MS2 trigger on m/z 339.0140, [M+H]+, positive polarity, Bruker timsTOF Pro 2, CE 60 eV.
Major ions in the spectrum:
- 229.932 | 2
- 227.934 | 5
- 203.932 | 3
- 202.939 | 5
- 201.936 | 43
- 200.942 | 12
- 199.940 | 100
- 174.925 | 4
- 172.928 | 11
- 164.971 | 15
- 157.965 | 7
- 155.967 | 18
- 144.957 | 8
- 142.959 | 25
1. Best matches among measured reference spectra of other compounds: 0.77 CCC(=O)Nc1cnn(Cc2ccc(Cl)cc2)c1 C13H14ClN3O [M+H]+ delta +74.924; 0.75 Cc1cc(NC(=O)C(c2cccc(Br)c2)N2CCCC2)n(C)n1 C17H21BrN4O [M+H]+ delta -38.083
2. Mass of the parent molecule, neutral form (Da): 338.0063
3. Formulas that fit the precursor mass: C14H6F3N2O3P (-0.3 ppm), C12H10Cl2F6 (+1.0 ppm), C13H11ClN4OS2 (+1.3 ppm), C18H8ClFN2S (-4.0 ppm); 124 CHNOPSFCl formulas within 10 ppm
4. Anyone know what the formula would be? C13H11ClN4OS2
5. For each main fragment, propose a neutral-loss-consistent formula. 227.934 C8H3ClNOS2+; 199.940 C7H3ClNS2+; 164.971 C7H3NS2+
6. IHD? 10
7. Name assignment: 2-(5-chlorothiophen-2-yl)-N-[2-(1H-pyrazol-1-yl)ethyl]-1,3-thiazole-5-carboxamide
8. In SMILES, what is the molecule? O=C(NCCn1cccn1)c1cnc(-c2ccc(Cl)s2)s1
